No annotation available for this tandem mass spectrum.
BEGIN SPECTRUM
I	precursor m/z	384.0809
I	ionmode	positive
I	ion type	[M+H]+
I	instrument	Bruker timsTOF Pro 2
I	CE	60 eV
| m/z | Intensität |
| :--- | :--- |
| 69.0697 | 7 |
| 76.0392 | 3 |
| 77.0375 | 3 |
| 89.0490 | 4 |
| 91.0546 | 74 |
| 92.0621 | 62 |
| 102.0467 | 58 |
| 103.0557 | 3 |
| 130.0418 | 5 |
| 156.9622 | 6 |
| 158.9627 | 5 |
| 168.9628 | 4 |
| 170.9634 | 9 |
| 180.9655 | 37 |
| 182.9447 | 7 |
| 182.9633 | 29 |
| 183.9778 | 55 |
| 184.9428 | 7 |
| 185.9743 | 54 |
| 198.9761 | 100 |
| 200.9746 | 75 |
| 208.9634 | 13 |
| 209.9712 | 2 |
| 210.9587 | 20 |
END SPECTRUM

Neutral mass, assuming [M+H]+: 384.0809 - 1.0073 = 383.0736 Da.
The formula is C17H22BrNO4 (+1.1 ppm, RDBE 7).
Which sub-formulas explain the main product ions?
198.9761 C8H8BrO+, loss of C9H15NO3
183.9778 C7H7BrN+, loss of C10H16O4
180.9655 C8H6Br+, loss of C9H17NO4
92.0621 C7H8+, loss of C10H15BrNO4
91.0546 C7H7+, loss of C10H16BrNO4; benzyl/tropylium
89.0490 C3H7NO2+, loss of C14H16BrO2
77.0375 C6H5+, loss of C11H18BrNO4; phenyl
76.0392 C2H6NO2+, loss of C15H17BrO2
69.0697 C5H9+, loss of C12H14BrNO4
Interpreted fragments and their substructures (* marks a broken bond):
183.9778 *NC(*)c1cccc(Br)c1
180.9655 *CC(*)c1cccc(Br)c1
77.0375 *c1cccc(*)c1
76.0392 *NC(=O)CO*
We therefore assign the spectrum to c1ccc(Br)cc1C(CC(=O)OC)NC(=O)COC1CCCC1, a compound of formula C17H22BrNO4.
